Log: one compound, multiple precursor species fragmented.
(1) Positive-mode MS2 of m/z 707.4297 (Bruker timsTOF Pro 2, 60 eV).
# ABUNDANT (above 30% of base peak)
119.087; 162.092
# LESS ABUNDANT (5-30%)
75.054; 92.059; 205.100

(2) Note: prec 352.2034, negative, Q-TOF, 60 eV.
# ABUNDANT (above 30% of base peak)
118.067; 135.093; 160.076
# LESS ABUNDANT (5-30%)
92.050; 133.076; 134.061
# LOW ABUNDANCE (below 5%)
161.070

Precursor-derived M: 353.2112 from 707.4297 as [2M+H]+, 353.2107 from 352.2034 as [M-H]-.
{"formula": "C21H27N3O2", "fragments": "from the [M-H]- precursor, 160.076 C10H10NO-; 135.093 C8H11N2-; 133.076 C8H9N2-; 118.067 C8H8N-; 92.050 C6H6N-", "name": "N-{3-[1-({methyl[1-(4-methylphenyl)ethyl]carbamoyl}amino)ethyl]phenyl}acetamide", "smiles": "CC(=O)Nc1cccc(C(C)NC(=O)N(C)C(C)c2ccc(C)cc2)c1"}
